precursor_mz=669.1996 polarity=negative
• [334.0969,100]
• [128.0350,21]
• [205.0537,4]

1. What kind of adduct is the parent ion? [2M-H]-
2. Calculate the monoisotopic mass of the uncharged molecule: 335.1037
3. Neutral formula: C16H18ClN3O3
4. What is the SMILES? CC(CNC(=O)N1CCn2c(cc3ccc(Cl)cc32)C1)C(=O)O
5. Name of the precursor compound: 3-({7-chloro-1H,2H,3H,4H-pyrazino[1,2-a]indole-2-carbonyl}amino)-2-methylpropanoic acid
6. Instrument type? Bruker timsTOF Pro 2
7. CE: stepped 20/40/60 eV
8. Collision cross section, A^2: 235.9
